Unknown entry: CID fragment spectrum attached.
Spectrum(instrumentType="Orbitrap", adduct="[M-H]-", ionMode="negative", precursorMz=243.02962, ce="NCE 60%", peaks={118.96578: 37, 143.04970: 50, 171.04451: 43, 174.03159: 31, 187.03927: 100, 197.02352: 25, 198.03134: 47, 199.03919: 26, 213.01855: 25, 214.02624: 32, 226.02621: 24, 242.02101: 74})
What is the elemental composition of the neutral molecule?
C13H8O5
Resolved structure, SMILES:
O=c1oc2cc(O)ccc2c2cc(O)c(O)cc12
Proper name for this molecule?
Urolithin C
